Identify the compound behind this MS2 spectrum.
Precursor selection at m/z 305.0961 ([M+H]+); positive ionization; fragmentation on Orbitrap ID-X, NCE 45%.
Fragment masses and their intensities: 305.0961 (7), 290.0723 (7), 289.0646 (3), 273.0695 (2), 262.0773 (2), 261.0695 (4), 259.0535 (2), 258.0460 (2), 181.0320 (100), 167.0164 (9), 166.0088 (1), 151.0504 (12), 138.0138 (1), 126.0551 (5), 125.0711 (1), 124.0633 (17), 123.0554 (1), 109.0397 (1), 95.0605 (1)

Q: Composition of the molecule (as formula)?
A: C15H16N2O3S
Q: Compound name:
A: 2-methoxy-N-(6-methoxy-3-pyridinyl)-4-(methylsulfanyl)benzamide
Q: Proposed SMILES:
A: O(C)c1ccc(NC(=O)c2ccc(SC)cc2OC)cn1
